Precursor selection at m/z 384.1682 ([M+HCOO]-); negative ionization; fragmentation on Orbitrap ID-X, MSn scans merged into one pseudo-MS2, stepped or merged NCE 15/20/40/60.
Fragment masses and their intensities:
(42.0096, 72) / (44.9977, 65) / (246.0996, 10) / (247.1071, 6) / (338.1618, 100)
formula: C18H21N5O2
fragments: 338.1618 C18H20N5O2-, 246.0996 C11H12N5O2-
groups: benzene ring
name: N-[4-(benzyloxy)-3-ethoxybenzyl]-1-methyl-1H-tetrazol-5-amine
smiles: CCOc1cc(CNc2nnnn2C)ccc1OCc1ccccc1
